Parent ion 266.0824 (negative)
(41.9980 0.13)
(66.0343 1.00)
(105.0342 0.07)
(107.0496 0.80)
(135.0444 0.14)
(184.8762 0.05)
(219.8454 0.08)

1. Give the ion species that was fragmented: [M-H]-
2. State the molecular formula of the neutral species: C13H14FNO4
3. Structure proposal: O=C(O)C1CC(F)CN1C(=O)OCc1ccccc1
4. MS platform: Orbitrap ID-X
5. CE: 60% (normalized)
